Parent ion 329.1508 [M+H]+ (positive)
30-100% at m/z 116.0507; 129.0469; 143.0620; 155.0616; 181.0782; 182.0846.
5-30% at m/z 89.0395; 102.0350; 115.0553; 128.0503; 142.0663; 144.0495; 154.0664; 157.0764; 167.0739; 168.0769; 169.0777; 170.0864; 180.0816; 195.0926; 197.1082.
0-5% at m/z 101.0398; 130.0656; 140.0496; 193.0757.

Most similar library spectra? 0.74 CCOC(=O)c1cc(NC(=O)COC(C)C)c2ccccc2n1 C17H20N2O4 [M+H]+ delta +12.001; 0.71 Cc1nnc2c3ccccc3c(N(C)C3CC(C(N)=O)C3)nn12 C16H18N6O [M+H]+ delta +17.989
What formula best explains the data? C18H20N2O4
Peak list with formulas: 182.0846 C12H10N2+; 181.0782 C12H9N2+; 155.0616 C10H7N2+; 143.0620 C9H7N2+; 128.0503 C9H6N+
Inferred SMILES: CCOC(=O)c1cc(NC(=O)COCC2CC2)c2ccccc2n1
Which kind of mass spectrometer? Bruker timsTOF Pro 2
Energy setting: 60 eV
Collision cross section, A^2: 181.1
